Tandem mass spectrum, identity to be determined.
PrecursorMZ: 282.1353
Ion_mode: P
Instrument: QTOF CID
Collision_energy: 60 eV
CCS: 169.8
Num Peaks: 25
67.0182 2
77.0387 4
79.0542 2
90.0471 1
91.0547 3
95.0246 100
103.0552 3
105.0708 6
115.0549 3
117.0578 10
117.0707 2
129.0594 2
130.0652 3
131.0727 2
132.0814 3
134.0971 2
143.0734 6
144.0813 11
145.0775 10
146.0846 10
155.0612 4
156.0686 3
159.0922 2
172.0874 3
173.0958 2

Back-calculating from [M+H]+, 282.1353 - 1.0073 yields a neutral mass of 281.1280 Da.
A 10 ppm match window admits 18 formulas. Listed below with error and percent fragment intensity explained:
C15H15N5O +1.3 ppm, 99%
C12H16FN5O2 -2.8 ppm, 98%
C13H20N3O2P -4.6 ppm, 97%
Tie-break: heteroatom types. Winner C15H15N5O (+1.3 ppm, RDBE 11); runner-up C12H16FN5O2 needs more element kinds.
Fragment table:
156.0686 C10H8N2+, loss of C5H8N3O
155.0612 C10H7N2+, loss of C5H9N3O
105.0708 C8H9+, loss of C7H7N5O
95.0246 C4H3N2O+, loss of C11H13N3
77.0387 C6H5+, loss of C9H11N5O; phenyl
Cleaved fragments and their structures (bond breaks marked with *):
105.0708 *c1ccc(C)cc1C
95.0246 *C(=O)c1cc[nH]n1
Structure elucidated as Cc1ccc(-n2cc(NC(=O)c3cc[nH]n3)cn2)c(C)c1; its formula is C15H15N5O.
